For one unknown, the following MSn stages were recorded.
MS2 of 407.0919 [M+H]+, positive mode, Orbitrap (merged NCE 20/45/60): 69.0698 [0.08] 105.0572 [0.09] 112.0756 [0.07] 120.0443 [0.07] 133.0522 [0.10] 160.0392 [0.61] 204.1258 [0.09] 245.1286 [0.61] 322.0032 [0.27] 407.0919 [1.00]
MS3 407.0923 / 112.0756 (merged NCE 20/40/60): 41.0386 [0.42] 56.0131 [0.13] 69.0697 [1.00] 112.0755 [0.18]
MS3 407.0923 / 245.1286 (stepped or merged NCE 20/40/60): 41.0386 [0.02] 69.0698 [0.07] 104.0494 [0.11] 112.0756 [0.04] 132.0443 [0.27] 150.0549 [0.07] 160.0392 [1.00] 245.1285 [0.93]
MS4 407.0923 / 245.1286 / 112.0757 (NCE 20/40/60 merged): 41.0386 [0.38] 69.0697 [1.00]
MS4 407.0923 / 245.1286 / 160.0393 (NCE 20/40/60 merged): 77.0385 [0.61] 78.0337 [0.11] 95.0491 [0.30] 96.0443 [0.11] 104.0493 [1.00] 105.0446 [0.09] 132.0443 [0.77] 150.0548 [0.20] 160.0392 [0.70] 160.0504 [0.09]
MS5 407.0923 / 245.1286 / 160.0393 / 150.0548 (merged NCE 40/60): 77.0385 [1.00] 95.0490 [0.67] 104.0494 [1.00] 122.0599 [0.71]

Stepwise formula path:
C20H21Cl2N2O3+, minus C14H11Cl2NO2 gives C6H10NO+
C20H21Cl2N2O3+, minus C6H4Cl2O gives C14H17N2O2+, minus C8H7NO gives C6H10NO+
C20H21Cl2N2O3+, minus C6H4Cl2O gives C14H17N2O2+, minus C5H11N gives C9H6NO2+
Based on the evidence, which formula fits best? C20H20Cl2N2O3
What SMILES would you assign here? C1CCCCN1C(=O)c1ccc(NC(=O)COc2ccc(Cl)cc2Cl)cc1
What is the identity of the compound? 2-(2,4-dichlorophenoxy)-N-[4-(1-piperidinylcarbonyl)phenyl]acetamide
